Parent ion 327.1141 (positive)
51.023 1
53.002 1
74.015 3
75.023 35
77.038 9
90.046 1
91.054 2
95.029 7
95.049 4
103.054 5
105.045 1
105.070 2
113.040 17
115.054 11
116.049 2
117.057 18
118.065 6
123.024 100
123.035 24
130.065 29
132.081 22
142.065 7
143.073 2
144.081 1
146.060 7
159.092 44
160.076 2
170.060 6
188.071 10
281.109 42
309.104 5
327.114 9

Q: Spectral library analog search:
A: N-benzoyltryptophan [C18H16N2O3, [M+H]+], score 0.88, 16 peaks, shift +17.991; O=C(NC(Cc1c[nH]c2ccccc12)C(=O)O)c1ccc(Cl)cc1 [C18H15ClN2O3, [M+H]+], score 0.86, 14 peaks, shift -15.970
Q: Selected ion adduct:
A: [M+H]+
Q: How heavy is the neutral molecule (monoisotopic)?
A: 326.1067
Q: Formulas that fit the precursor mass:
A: C10H17ClF2N6O2 (-0.4 ppm), C18H15FN2O3 (+0.5 ppm), C10H16F6N2O3 (+1.0 ppm), C15H20Cl2N4 (+1.0 ppm), C16H20FO4P (-4.6 ppm); 32 CHNOPSFCl formulas within 5 ppm
Q: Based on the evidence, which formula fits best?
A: C18H15FN2O3
Q: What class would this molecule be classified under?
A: Benzoic acids and derivatives
Q: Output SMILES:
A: O=C(NC(Cc1c[nH]c2ccccc12)C(=O)O)c1ccc(F)cc1
Q: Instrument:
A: Orbitrap ID-X, MSn scans merged into one pseudo-MS2
Q: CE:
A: stepped or merged NCE 15/20/40/60
